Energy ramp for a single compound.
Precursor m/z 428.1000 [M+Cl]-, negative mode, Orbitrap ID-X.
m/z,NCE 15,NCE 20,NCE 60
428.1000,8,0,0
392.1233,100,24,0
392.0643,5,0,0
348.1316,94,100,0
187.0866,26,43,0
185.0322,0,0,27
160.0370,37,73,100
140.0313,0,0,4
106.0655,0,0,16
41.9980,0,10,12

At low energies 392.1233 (C19H17F3N3O3-) dominates the spectrum; 160.0370 (C7H5F3N-) does so at high energies.
- Identify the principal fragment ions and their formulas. 392.1233 C19H17F3N3O3-; 348.1316 C18H17F3N3O-; 185.0322 C8H4F3N2-; 160.0370 C7H5F3N-; 106.0655 C7H8N-; 41.9980 CNO-
- Based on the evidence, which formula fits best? C19H18F3N3O3
- Identify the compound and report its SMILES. c1cccc(C(F)(F)F)c1NC(=O)NCC1CN(c2ccc(C)cc2)C(=O)O1
